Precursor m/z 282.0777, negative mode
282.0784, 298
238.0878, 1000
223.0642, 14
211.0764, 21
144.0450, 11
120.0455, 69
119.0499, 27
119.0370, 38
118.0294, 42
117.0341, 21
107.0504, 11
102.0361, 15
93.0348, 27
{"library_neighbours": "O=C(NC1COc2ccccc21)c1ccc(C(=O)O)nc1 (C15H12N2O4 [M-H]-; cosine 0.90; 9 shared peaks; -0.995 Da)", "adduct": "[M-H]-", "formula": "C16H13NO4", "fragments": "238.0878 C15H12NO2-, 120.0455 C7H6NO-, 118.0294 C7H4NO-", "smiles": "O=C(O)c1cccc(C(=O)NC2COc3ccccc32)c1", "instrument": "Bruker timsTOF Pro 2", "collision_energy": "stepped 20/40/60 eV", "ccs": "175.6"}
